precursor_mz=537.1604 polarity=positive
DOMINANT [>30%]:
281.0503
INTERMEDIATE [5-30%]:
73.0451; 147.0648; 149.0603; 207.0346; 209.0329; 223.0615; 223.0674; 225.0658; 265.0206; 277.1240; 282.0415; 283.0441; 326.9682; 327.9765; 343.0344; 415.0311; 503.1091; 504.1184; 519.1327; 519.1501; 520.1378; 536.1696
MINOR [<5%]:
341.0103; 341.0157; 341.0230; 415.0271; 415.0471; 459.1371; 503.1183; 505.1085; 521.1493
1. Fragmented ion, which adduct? [2M+H]+
2. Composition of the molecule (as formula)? C13H16O4S
3. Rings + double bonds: 6
4. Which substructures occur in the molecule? ester, sulfone, methoxy, benzene ring
5. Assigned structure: COC(=O)C1(S(=O)(=O)c2ccc(C)cc2)CCC1
6. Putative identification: methyl 1-(4-methylbenzenesulfonyl)cyclobutane-1-carboxylate
7. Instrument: Bruker timsTOF Pro 2
8. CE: stepped 20/40/60 eV
9. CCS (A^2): 217.2
